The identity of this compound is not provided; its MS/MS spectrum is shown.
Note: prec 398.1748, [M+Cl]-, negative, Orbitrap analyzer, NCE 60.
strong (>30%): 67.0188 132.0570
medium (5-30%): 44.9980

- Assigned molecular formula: C21H25N5O
- Proposed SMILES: O=C(Nc1ccc2[nH]ncc2c1)C1CCn2c(cnc2C2CCCCC2)C1
